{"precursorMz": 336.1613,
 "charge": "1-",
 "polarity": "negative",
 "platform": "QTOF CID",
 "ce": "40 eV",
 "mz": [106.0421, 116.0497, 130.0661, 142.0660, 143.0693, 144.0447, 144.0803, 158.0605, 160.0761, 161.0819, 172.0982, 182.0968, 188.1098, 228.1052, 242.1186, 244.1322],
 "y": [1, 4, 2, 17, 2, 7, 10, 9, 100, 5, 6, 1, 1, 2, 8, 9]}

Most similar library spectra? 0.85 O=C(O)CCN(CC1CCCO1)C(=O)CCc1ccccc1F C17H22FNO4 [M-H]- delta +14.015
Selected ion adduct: [M-H]-
So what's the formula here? C18H24FNO4
Best-matching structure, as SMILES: CC(Cc1ccccc1F)C(=O)N(CCC(=O)O)CC1CCCO1
